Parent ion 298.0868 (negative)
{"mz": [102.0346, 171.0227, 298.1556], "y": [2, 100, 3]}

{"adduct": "[M-H]-", "formula": "C12H17N3O4S", "precursor_ion": "C12H16N3O4S-", "fragments": "171.0227 C6H7N2O2S-", "smiles": "O=S(C)(=O)c1ccc(NC(=O)NC2CCOCC2)cn1", "name": "3-(6-methanesulfonylpyridin-3-yl)-1-(oxan-4-yl)urea", "instrument": "Orbitrap ID-X", "collision_energy": "30% (normalized)"}
